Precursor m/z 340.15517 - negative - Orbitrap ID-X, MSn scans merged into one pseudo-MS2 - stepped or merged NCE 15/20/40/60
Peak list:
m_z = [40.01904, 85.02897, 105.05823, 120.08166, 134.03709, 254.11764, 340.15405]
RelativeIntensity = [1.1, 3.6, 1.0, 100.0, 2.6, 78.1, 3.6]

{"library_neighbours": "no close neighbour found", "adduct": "[M-H]-", "neutral_mass": "341.1627", "formula": "C20H23NO4", "fragments": "254.11764 C16H16NO2-, 120.08166 C8H10N-, 85.02897 C4H5O2-", "class": "Phenoxyacetic acid derivatives", "smiles": "Cc1cc(C)cc(NC(=O)Cc2ccc(OC(C)(C)C(=O)O)cc2)c1", "name": "Efaproxiral"}
